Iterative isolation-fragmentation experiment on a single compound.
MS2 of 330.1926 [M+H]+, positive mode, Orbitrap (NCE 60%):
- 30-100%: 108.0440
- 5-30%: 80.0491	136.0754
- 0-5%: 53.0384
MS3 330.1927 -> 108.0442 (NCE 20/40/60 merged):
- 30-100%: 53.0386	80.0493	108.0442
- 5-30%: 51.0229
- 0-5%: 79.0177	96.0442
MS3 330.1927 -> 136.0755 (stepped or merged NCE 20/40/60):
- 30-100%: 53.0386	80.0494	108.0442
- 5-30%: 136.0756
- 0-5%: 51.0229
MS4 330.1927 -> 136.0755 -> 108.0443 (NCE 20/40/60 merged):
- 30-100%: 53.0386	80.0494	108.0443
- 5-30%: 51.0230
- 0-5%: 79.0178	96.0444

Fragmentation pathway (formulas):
C17H24N5O2+ -(C11H18N4O)-> C6H6NO+
C17H24N5O2+ -(C9H14N4O)-> C8H10NO+ -(C2H4)-> C6H6NO+
Molecular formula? C17H23N5O2
Annotation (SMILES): CCOc1ccc(CN2CCC(NC(=O)c3ccnn3C)C2)cn1
